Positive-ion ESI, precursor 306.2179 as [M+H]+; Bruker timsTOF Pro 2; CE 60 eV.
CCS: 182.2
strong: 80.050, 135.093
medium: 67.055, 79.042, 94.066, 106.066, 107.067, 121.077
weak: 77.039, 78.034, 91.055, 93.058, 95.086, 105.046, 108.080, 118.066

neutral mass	305.2103
precursor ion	C17H28N3O2+
fragments	135.093 C8H11N2+; 121.077 C7H9N2+; 106.066 C7H8N+; 94.066 C6H8N+; 80.050 C5H6N+; 79.042 C5H5N+; 77.039 C6H5+; 67.055 C5H7+
formula	C17H27N3O2
rdbe	6
groups	methoxy, urea, pyridine
smiles	COC1(C)CC(NC(=O)N(C)C(C)c2ccncc2)C1(C)C
